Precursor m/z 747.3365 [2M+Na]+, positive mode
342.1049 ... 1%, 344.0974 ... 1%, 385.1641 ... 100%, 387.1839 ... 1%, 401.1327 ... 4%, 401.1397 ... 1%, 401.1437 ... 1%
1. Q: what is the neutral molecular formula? C21H22N4O2
2. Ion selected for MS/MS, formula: C42H44N8NaO4+
3. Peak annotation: 385.1641 C21H22N4NaO2+
4. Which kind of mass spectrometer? Bruker timsTOF Pro 2
5. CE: 20 eV
6. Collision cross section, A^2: 260.7
